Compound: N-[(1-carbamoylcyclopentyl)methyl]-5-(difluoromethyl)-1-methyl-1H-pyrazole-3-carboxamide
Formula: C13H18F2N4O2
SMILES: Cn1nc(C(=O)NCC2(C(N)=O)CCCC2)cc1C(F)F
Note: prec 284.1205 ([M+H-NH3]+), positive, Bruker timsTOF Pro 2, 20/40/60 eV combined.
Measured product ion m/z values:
[81.0697, 14] <C6H9+>
[90.0458, 9]
[95.0604, 8] <C5H7N2+>
[102.0476, 20]
[103.0537, 18]
[139.0306, 45] <C6H4FN2O+>
[159.0363, 100] <C6H5F2N2O+>
[225.0882, 7]
